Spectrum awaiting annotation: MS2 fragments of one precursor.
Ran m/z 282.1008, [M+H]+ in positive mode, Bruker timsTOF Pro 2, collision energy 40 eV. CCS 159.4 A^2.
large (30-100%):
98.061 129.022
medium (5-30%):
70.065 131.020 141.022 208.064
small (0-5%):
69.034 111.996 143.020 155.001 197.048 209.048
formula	C13H16ClN3O2
smiles	CCC(=O)N1CCC(C(=O)Nc2cc(Cl)ccn2)C1
name	N-(4-chloropyridin-2-yl)-1-propanoylpyrrolidine-3-carboxamide
